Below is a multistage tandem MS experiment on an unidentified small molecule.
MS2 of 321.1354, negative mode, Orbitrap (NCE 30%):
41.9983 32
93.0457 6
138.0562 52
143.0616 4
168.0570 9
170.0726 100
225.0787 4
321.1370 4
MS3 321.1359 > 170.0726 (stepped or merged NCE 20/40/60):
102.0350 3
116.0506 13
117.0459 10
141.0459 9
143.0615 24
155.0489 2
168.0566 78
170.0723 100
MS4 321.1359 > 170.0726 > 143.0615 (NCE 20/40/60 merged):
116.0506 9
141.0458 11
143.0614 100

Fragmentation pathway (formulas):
C18H17N4O2- -(C8H9NO2)-> C10H8N3- -(CHN)-> C9H7N2-
1. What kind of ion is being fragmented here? [M-H]-
2. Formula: C18H18N4O2
3. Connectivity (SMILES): c1ccc(C2c3nc[nH]c3CCN2C(=O)c2cc(C)c(C)o2)cn1
